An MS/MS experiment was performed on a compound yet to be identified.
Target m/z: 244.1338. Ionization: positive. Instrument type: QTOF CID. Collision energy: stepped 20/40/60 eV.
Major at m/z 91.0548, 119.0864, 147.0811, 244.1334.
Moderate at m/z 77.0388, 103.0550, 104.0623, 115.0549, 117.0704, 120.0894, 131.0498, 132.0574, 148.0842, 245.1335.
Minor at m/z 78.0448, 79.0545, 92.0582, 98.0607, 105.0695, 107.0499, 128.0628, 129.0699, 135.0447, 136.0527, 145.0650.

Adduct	[M+H-NH3]+
Formula	C15H20N2O2
Smiles	c1cc(C)c2c(c1)OCC(NC(=O)C1CC(N)C1)C2
